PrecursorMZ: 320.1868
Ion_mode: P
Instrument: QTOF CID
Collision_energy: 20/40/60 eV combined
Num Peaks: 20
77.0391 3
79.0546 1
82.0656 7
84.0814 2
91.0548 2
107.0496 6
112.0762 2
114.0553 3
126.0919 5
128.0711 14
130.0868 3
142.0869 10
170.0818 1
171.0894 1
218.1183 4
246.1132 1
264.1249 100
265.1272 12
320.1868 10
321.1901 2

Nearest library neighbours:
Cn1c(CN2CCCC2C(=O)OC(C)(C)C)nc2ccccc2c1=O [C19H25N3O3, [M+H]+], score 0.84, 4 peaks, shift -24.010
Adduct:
[M+H]+
Neutral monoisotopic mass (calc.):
319.1784
Formula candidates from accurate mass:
C18H25NO4 (+3.7 ppm), C8H24ClF2N9 (-5.0 ppm), C13H26ClN5O2 (+6.3 ppm), C12H26N5O3P (+6.9 ppm), C15H27ClFN3O (-9.9 ppm); 21 CHNOPSFCl formulas within 10 ppm
What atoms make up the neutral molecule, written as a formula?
C18H25NO4
Formula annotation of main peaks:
264.1249 C14H18NO4+; 142.0869 C7H12NO2+; 128.0711 C6H10NO2+
Record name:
1-[2-(2-tert-butylphenoxy)acetyl]piperidine-4-carboxylic acid
What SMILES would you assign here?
CC(C)(C)c1ccccc1OCC(=O)N1CCC(C(=O)O)CC1
